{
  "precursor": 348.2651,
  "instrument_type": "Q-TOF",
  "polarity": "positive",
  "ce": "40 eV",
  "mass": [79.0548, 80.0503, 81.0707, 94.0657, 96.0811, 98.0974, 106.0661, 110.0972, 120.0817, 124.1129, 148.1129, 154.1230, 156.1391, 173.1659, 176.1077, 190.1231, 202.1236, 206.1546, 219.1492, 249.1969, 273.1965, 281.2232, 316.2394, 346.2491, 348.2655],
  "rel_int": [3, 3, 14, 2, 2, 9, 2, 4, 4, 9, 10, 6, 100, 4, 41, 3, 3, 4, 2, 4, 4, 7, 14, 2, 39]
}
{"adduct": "[M+H]+", "neutral_mass": "347.2573", "fragments": "176.1077 C11H14NO+; 156.1391 C9H18NO+; 81.0707 C6H9+", "formula": "C20H33N3O2", "rdbe": "6", "smiles": "COCCN1CCC(CNC(=O)C2CCC(n3cccc3)CC2)CC1"}
